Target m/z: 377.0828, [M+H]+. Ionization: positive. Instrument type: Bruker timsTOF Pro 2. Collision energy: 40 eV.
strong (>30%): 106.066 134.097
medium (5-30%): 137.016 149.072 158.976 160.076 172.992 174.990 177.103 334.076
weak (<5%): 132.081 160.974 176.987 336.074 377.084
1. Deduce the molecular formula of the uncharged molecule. C19H18Cl2N2O2
2. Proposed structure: NC(=O)c1cccc2c1CCCN2C(=O)CCc1cccc(Cl)c1Cl
